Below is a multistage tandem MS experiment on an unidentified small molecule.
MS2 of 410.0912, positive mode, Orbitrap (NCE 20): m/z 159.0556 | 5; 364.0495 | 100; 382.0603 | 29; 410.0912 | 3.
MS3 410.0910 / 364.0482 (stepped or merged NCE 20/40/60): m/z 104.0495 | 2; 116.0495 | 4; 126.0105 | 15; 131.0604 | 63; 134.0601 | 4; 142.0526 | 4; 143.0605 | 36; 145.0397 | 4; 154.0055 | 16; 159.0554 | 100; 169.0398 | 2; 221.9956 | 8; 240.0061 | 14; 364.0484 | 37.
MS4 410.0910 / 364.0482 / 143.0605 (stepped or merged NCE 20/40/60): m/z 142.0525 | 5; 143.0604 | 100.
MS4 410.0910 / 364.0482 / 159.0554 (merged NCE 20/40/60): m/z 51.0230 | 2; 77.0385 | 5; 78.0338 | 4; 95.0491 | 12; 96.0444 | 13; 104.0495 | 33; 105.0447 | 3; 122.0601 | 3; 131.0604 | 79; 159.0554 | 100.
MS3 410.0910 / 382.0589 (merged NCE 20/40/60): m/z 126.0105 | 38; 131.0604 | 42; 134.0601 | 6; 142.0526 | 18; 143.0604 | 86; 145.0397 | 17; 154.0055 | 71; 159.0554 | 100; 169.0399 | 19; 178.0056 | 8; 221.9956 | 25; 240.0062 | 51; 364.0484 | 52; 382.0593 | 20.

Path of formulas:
C21H17ClN3O4+, minus C2H6O gives C19H11ClN3O3+
C21H17ClN3O4+, minus C2H4 gives C19H13ClN3O4+
1. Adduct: [M+H]+
2. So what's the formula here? C21H16ClN3O4
3. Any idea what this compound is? Cdc7-IN-1
4. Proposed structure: CCOC(=O)c1c(Nc2ccccc2Cl)oc(C=C2C=Nc3ncccc32)c1O
